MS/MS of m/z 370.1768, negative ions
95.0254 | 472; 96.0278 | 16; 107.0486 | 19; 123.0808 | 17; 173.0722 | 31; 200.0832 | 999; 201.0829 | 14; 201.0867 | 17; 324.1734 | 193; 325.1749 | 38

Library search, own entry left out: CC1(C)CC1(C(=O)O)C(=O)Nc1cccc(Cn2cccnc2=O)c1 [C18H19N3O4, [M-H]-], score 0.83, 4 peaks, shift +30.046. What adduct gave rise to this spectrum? [M+HCOO]-. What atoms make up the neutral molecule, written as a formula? C19H23N3O2. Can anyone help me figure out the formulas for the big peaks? 324.1734 C19H22N3O2-; 200.0832 C11H10N3O-; 95.0254 C4H3N2O-. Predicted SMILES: CC1(C)C(C(=O)Nc2cccc(Cn3cccnc3=O)c2)C1(C)C. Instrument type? Bruker timsTOF Pro 2. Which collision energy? 40 eV. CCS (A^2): 195.0.
